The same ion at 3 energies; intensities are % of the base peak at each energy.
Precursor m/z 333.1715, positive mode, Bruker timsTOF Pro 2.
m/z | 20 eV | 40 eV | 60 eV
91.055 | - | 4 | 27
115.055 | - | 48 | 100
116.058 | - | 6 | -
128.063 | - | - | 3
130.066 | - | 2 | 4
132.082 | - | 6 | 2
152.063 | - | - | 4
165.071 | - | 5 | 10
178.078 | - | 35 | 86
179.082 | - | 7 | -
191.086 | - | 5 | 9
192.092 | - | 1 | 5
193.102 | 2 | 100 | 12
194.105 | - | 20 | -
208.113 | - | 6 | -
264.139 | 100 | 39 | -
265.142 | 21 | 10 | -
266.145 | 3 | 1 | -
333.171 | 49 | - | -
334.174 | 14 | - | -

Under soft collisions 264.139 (C18H18NO+) leads; under hard collisions 115.055 (C9H7+) leads.
adduct: [M+H]+
fragments: 264.139 C18H18NO+, 193.102 C15H13+, 178.078 C14H10+, 115.055 C9H7+, 91.055 C7H7+
formula: C20H20N4O
smiles: c12ccccc1C(c1ccccc1)CN(C(=O)CCn1cncn1)C2
